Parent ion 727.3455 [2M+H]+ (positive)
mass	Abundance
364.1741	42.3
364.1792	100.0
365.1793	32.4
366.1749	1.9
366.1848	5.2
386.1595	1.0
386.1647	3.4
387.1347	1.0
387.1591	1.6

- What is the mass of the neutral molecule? 363.1695
- Elemental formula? C20H21N5O2
- Give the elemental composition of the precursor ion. C40H43N10O4+
- Instrument: Bruker timsTOF Pro 2
- Collision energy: 20 eV
- Collision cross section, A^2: 267.8
